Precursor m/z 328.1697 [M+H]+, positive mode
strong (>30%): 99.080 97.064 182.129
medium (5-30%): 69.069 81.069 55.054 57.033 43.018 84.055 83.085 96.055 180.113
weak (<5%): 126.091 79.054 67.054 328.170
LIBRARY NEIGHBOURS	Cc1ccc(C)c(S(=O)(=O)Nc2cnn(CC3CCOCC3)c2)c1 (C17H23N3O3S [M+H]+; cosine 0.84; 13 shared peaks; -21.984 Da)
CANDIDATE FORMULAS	C23H21NO (+0.3 ppm), C15H22F5NO (+0.8 ppm), C15H25N3O3S (+2.3 ppm), C18H21F4N (+4.3 ppm); 17 CHNOPSFCl formulas within 5 ppm
FORMULA	C15H25N3O3S
FRAGMENTS	182.129 C9H16N3O+, 99.080 C6H11O+, 97.064 C6H9O+
SMILES	O=S(=O)(Nc1cnn(CC2CCOCC2)c1)C1CCCCC1
INSTRUMENT	Orbitrap ID-X
COLLISION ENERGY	45% (normalized)
